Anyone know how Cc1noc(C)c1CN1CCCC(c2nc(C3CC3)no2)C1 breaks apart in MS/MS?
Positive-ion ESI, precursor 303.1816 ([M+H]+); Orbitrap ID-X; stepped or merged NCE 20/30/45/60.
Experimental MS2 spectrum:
| m/z | rel. int. |
|---|---|
| 110.0597 | 100 |
| 68.0492 | 92 |
| 303.1821 | 53 |
| 194.1288 | 27 |
| 106.0649 | 14 |
| 176.1182 | 14 |
| 43.0178 | 7 |
| 84.0805 | 7 |
| 120.0553 | 4 |
| 67.0540 | 3 |
